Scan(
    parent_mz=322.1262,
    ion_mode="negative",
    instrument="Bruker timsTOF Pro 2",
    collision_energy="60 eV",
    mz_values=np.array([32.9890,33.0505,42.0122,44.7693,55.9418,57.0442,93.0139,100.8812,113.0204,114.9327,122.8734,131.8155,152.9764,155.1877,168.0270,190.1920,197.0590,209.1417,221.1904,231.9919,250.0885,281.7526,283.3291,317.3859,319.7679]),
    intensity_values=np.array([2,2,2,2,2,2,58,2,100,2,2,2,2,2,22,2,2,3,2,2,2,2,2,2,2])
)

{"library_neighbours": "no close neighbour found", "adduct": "[M-H]-", "candidate_formulas": "C17H19F2NO3 (+0.5 ppm), C14H24Cl2FN3 (+1.1 ppm), C12H23ClFN5S (-3.7 ppm), C15H21N3O3S (+9.6 ppm), C14H23F2NO3S (-9.9 ppm); 38 CHNOPSFCl formulas within 10 ppm", "formula": "C17H19F2NO3", "smiles": "O=C(O)CCN(Cc1ccc(F)c(F)c1)C(=O)C1CC1C1CC1", "name": "3-(1-{[1,1'-bi(cyclopropane)]-2-yl}-N-[(3,4-difluorophenyl)methyl]formamido)propanoic acid"}
